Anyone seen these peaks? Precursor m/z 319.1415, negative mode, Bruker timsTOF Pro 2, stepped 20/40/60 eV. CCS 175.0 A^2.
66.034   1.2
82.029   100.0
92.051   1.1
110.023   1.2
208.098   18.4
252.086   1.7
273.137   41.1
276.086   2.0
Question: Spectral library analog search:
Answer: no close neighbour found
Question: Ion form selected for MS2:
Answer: [M+HCOO]-
Question: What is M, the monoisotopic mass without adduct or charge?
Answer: 274.1430
Question: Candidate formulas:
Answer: C14H18N4O2 (+1.2 ppm), C9H21F3N4S (-2.2 ppm), C11H22ClF3N2 (+3.4 ppm), C9H19ClN8 (+4.3 ppm), C13H22O6 (+6.1 ppm); 12 CHNOPSFCl formulas within 10 ppm
Question: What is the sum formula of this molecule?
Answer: C14H18N4O2
Question: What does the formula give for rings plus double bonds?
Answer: 8
Question: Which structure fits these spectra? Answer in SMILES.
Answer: Cc1cc(CNC(=O)NCCNc2ccccc2)no1
